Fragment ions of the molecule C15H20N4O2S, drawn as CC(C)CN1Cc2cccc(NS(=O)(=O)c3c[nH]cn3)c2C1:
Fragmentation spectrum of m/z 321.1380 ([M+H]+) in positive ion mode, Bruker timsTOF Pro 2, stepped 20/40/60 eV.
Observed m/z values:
strong (>30%): 133.0768 321.1386
medium (5-30%): 118.0657 119.0737 120.0812 132.0721 147.0924 190.1472
CCS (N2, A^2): 172.6
